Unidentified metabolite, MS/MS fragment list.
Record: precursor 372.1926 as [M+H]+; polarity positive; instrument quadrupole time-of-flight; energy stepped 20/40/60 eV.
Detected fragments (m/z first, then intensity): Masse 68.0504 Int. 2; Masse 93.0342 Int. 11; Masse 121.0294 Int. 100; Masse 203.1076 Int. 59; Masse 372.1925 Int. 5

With [M+H]+ as the ion type, we get M = 372.1926 - 1.0073 = 371.1853.
Of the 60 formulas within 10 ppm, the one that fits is C20H25N3O4 (+2.2 ppm, RDBE 10).
Formulas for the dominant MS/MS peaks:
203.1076 C13H15O2+, loss of C7H11N3O2
121.0294 C7H5O2+, loss of C13H21N3O2
93.0342 C6H5O+, loss of C14H21N3O3
Fragments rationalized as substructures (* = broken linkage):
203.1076 *C(=O)c1ccc(OC2CCCCC2)cc1
121.0294 *Oc1ccc(C(*)=O)cc1
93.0342 *Oc1ccc(*)cc1
Spectrum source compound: C1C(O)CN(C(=O)c2ccc(OC3CCCCC3)cc2)C1c1nnc(C)o1, C20H25N3O4.
